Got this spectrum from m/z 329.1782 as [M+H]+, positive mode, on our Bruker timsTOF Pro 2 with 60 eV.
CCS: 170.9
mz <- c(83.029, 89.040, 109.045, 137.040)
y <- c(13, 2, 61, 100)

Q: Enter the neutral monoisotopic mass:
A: 328.1699
Q: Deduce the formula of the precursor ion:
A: C18H22FN4O+
Q: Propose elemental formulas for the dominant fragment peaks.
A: 137.040 C8H6FO+, 109.045 C7H6F+
Q: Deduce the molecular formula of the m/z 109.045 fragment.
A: C7H6F+
Q: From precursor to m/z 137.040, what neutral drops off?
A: C10H16N4
Q: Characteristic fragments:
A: 109.045 = fluorobenzyl
Q: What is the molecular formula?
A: C18H21FN4O
Q: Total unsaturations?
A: 10
Q: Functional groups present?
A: amide; secondary amine; benzene ring; piperidine; pyrazole; aryl fluoride
Q: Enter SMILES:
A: Cc1cccc(C(=O)N2CCC(n3ncc4c3CNC4)CC2)c1F
